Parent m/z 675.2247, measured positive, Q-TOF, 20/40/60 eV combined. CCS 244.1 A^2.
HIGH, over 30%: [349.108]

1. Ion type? [2M+Na]+
2. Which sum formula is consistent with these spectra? C17H15FN4O2
